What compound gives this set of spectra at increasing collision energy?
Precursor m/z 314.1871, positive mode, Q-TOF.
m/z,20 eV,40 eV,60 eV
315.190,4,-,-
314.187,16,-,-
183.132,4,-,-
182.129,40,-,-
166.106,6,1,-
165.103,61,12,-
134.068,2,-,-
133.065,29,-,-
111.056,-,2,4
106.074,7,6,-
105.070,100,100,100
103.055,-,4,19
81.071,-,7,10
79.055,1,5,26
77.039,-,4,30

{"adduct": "[M+H]+", "fragments": "182.129 C9H16N3O+, 165.103 C9H13N2O+, 133.065 C9H9O+, 105.070 C8H9+, 103.055 C8H7+, 79.055 C6H7+, 77.039 C6H5+", "formula": "C18H23N3O2", "smiles": "Cc1noc(C2CCC(NC3COCc4ccccc43)CC2)n1"}
